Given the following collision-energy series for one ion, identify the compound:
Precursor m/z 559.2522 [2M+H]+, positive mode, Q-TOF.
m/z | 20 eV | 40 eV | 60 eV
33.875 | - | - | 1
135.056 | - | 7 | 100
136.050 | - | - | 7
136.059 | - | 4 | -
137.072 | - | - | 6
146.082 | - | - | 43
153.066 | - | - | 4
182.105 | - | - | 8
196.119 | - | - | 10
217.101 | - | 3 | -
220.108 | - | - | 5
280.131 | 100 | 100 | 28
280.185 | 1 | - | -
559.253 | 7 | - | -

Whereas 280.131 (C13H18N3O4+) is the most intense fragment under gentle conditions, 135.056 (C7H7N2O+) prevails under harsh ones.
Dominant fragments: 280.131 C13H18N3O4+, 146.082 C6H12NO3+, 135.056 C7H7N2O+. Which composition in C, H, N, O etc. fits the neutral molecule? C13H17N3O4. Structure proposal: Cc1ncc(C(=O)N2CCOCC2CC(=O)O)c(C)n1.
